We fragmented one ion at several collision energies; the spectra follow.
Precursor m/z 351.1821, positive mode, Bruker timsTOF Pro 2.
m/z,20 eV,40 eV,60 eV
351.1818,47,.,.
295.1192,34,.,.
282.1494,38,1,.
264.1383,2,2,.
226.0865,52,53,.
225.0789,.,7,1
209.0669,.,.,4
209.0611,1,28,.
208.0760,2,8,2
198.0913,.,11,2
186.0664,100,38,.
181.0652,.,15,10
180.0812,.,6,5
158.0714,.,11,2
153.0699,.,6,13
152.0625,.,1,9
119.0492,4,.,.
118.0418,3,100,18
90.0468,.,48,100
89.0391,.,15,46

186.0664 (C10H8N3O+) rules the low-energy spectrum, and 90.0468 (C7H6+) rules the high-energy one.
ADDUCT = [M+H]+
FRAGMENTS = 295.1192 C16H15N4O2+, 282.1494 C18H20NO2+, 226.0865 C14H12NO2+, 209.0611 C14H9O2+, 198.0913 C13H12NO+, 186.0664 C10H8N3O+, 158.0714 C9H8N3+, 90.0468 C7H6+
FORMULA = C20H22N4O2
NAME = N-(5-tert-butyl-2-hydroxyphenyl)-3-[(1H-1,2,4-triazol-1-yl)methyl]benzamide
SMILES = CC(C)(C)c1ccc(O)c(NC(=O)c2cccc(Cn3cncn3)c2)c1
